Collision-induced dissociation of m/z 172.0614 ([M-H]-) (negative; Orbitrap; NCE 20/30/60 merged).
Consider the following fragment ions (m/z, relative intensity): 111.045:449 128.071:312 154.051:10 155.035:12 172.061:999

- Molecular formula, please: C7H11NO4
- Annotated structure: NC1(C(=O)O)CCC(C(=O)O)C1
- What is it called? trans-ACPD
